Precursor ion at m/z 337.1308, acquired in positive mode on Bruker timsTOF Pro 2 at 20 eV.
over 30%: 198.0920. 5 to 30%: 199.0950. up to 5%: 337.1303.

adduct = [M+H]+
formula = C18H16N4O3
precursor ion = C18H17N4O3+
rdbe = 13
groups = amide, methoxy, benzene ring, pyridine
smiles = COc1ccccc1C(NC(=O)c1ccc(=O)[nH]n1)c1ccccn1
name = N-[(2-methoxyphenyl)(pyridin-2-yl)methyl]-6-oxo-1,6-dihydropyridazine-3-carboxamide
